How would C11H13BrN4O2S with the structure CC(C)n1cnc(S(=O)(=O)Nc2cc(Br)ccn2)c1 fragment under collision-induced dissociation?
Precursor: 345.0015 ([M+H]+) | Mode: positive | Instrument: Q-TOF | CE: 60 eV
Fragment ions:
67.0297: 305 (C3H3N2+); 81.0585: 68; 82.0528: 46; 87.0018: 241 (C2H3N2S+); 93.0452: 133 (C5H5N2+);
94.0527: 257 (C5H6N2+); 109.0767: 403 (C6H9N2+); 130.9912: 1000 (C3H3N2O2S+); 143.0495: 33; 144.9525: 143;
155.9442: 160 (C5H3BrN+); 171.9642: 134 (C5H5BrN2+); 172.9711: 840 (C5H6BrN2+)
